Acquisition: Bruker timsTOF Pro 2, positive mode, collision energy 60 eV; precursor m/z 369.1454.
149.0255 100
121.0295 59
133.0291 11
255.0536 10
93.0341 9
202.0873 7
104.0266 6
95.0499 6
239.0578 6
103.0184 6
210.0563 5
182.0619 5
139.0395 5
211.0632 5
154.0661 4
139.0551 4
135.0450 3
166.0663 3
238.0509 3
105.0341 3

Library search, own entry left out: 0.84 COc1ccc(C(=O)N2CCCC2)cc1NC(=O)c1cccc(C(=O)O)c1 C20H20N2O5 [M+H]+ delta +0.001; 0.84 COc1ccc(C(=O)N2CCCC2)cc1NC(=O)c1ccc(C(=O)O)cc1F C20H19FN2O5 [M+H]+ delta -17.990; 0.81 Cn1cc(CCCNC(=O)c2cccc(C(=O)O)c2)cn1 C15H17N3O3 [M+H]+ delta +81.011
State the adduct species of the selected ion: [M+H]+
Monoisotopic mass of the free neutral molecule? 368.1372
Formula: C20H20N2O5
Equivalents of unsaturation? 12
Tentative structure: COc1ccc(C(=O)N2CCCC2)cc1NC(=O)c1ccc(C(=O)O)cc1
Name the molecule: 4-{[2-methoxy-5-(pyrrolidine-1-carbonyl)phenyl]carbamoyl}benzoic acid
